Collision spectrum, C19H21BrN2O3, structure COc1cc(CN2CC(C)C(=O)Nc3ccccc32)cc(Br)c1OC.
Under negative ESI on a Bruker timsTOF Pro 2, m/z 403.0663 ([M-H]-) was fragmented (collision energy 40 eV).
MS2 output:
mz 78.918 intens 47 / mz 117.045 intens 82 / mz 132.032 intens 100 / mz 173.073 intens 35 / mz 174.081 intens 52 / mz 208.066 intens 3 / mz 280.967 intens 4 / mz 403.070 intens 9
Collision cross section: 187.4
